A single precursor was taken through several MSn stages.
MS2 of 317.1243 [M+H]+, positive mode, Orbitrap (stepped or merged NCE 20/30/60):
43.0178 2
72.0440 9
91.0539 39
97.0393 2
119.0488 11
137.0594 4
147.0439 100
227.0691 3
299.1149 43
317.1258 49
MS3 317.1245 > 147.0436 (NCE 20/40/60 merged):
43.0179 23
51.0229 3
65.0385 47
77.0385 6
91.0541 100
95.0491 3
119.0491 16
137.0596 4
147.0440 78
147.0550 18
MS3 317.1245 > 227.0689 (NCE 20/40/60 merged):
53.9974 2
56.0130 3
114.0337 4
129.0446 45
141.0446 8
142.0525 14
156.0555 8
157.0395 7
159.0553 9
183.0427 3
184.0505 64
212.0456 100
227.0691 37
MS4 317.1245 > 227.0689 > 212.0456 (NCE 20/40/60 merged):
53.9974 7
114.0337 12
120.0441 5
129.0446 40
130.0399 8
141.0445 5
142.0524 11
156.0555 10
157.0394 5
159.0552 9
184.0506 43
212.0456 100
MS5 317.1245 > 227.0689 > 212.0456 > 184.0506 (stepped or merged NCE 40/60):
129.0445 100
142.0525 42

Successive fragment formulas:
C15H17N4O4+ -(C6H10N4O2)-> C9H7O2+
C15H17N4O4+ -(C3H8NO2)-> C12H9N3O2+ -(CH3)-> C11H6N3O2+ -(CO)-> C10H6N3O+
{"formula": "C15H16N4O4", "smiles": "COc1nc(CNC(=O)c2ccc(C(C)=O)cc2)nc(OC)n1"}
